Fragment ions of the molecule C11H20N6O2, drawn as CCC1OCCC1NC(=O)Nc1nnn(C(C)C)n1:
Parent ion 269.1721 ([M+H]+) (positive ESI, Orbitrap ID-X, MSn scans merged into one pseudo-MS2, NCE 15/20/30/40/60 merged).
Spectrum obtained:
mz,intensity
269.1720,100
129.0518,55
171.0988,53
81.0697,22
79.0539,13
55.0540,12
116.1069,12
86.0459,11
56.0493,11
112.0252,8
98.0963,7
81.0445,7
140.0817,5
227.1250,5
99.0803,5
69.0696,5
